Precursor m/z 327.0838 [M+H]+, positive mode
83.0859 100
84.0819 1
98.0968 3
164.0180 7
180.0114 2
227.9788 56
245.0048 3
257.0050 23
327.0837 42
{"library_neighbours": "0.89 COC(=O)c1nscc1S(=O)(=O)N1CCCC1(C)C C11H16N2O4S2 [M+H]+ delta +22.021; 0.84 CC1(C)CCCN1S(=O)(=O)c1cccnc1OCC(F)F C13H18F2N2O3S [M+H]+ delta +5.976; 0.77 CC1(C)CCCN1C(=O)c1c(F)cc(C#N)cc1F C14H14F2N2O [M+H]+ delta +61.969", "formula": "C14H18N2O3S2", "fragments": "257.0050 C9H9N2O3S2+, 245.0048 C8H9N2O3S2+, 227.9788 C8H6NO3S2+, 164.0180 C8H6NOS+, 98.0968 C6H12N+, 83.0859 C6H11+", "smiles": "Cn1c(=O)sc2cc(S(=O)(=O)N3CCCC3(C)C)ccc21", "instrument": "Bruker timsTOF Pro 2", "collision_energy": "20 eV", "ccs": "173.1"}
